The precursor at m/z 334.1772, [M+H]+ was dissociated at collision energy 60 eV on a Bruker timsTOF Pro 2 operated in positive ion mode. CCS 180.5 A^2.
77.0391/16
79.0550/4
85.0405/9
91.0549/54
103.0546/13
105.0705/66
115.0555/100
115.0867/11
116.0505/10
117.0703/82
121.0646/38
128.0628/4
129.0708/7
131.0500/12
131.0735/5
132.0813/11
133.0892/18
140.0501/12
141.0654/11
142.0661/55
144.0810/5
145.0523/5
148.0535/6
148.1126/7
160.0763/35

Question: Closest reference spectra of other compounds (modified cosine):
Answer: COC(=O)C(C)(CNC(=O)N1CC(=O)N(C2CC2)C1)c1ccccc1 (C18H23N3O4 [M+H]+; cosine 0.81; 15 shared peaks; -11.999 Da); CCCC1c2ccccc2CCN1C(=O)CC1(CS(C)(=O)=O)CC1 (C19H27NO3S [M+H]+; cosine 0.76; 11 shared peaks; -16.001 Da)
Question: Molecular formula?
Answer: C17H23N3O4
Question: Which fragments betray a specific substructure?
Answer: 77.0391 = phenyl
Question: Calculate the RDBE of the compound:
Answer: 8
Question: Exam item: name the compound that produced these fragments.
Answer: methyl 3-[(3-ethyl-4-oxoimidazolidine-1-carbonyl)amino]-2-methyl-2-phenylpropanoate
Question: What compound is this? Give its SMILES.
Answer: CCN1CN(C(=O)NCC(C)(C(=O)OC)c2ccccc2)CC1=O
